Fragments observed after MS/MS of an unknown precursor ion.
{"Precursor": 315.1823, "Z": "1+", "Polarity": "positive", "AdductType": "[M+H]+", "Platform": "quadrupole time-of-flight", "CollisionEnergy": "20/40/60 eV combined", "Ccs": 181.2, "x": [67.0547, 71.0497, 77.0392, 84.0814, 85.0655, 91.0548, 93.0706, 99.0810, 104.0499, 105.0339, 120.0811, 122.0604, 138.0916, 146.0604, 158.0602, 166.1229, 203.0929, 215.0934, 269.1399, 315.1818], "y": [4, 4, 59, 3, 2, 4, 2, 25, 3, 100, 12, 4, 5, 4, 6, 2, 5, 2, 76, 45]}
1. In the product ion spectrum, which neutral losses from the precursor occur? C2H6O (ethanol) to 269.1399
2. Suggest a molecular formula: C17H22N4O2
3. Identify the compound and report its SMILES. CCOC(Cn1cc(CNC(=O)c2ccccc2)nn1)C1CC1
